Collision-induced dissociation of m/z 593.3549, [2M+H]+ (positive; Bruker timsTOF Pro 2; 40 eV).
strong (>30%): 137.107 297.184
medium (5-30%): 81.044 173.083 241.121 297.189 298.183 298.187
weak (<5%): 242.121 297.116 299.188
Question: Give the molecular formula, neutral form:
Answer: C16H20N6
Question: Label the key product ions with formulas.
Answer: 297.184 C16H21N6+, 137.107 C8H13N2+, 81.044 C4H5N2+
Question: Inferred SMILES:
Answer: CC(C)(C)n1cc(CNc2nncn2-c2ccccc2)cn1
